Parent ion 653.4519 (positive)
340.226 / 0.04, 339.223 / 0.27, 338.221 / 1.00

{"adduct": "[2M+Na]+", "formula": "C19H29N3O", "fragments": "338.221 C19H29N3NaO+", "instrument": "Bruker timsTOF Pro 2", "collision_energy": "40 eV", "ccs": "266.3"}
